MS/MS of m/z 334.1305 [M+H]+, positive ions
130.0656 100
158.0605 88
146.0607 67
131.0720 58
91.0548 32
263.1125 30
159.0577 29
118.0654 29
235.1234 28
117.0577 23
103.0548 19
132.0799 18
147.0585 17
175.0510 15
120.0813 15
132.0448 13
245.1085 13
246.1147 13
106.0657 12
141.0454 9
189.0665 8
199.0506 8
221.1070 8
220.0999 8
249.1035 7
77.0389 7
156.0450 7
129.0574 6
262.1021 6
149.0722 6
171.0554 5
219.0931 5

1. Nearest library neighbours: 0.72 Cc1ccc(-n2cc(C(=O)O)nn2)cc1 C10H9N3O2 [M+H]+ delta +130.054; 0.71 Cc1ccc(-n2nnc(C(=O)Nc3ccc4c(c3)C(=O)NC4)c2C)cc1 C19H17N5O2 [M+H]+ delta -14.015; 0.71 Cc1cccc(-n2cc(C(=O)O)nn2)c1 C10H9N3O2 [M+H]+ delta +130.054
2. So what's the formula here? C18H15N5O2
3. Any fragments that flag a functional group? 91.0548 = benzyl/tropylium; 77.0389 = phenyl
4. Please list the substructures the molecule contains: amide, lactam, benzene ring
5. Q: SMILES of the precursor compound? c1cc(NC(=O)c2cn(-c3cccc(C)c3)nn2)cc2c1CNC2=O
6. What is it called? 1-(3-methylphenyl)-N-(3-oxo-2,3-dihydro-1H-isoindol-5-yl)-1H-1,2,3-triazole-4-carboxamide
7. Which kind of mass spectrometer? Bruker timsTOF Pro 2
8. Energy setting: 40 eV
9. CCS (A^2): 193.3
